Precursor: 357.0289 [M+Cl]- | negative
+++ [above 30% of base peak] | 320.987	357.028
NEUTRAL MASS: 322.0599
FORMULA: C12H13F3N2O3S
SMILES: O=S(=O)(C1CC1)N1CC(Oc2ccnc(C(F)(F)F)c2)C1
INSTRUMENT: Orbitrap ID-X
COLLISION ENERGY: NCE 15
